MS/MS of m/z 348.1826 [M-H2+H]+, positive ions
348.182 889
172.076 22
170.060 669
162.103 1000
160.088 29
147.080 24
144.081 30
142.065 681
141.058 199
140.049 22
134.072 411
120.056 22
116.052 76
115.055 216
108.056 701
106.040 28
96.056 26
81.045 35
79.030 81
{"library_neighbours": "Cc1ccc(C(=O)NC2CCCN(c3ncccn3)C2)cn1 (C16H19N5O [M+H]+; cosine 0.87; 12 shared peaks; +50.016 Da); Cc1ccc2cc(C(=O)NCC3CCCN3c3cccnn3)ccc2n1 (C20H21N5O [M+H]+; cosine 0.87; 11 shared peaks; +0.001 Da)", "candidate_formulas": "C20H23N5O (+2.0 ppm), C12H24F5N5O (+2.5 ppm), C16H31NO5S (-3.8 ppm), C12H27N7O3S (+3.9 ppm), C18H33Cl2NO (-8.4 ppm); 29 CHNOPSFCl formulas within 10 ppm", "formula": "C20H23N5O", "fragments": "170.060 C11H8NO+; 162.103 C9H12N3+; 142.065 C10H8N+; 134.072 C7H8N3+; 108.056 C5H6N3+", "smiles": "O=C(NC1CCN(c2ncccn2)CC1)c1cccc(N2CC=CC2)c1", "instrument": "Bruker timsTOF Pro 2", "collision_energy": "stepped 20/40/60 eV", "ccs": "190.0"}
